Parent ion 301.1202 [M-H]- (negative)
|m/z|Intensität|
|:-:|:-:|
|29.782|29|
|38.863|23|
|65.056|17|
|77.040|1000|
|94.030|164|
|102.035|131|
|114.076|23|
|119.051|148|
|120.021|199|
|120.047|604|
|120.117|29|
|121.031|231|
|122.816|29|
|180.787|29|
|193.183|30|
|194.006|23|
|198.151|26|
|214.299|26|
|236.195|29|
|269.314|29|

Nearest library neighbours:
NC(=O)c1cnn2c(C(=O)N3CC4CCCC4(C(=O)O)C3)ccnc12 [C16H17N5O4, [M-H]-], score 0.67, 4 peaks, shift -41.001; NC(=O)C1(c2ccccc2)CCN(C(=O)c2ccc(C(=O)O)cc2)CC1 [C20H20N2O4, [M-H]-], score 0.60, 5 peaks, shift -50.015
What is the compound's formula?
C16H18N2O4
Main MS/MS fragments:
121.031 C7H5O2-; 120.047 C7H6NO-; 120.021 C7H4O2-; 119.051 C8H7O-; 102.035 C7H4N-; 94.030 C5H4NO-; 77.040 C6H5-
Predicted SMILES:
CCc1noc(CC)c1CNC(=O)c1cccc(C(=O)O)c1
Common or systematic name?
3-{[(3,5-diethyl-1,2-oxazol-4-yl)methyl]carbamoyl}benzoic acid
Which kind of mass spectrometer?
Bruker timsTOF Pro 2
Collision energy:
60 eV
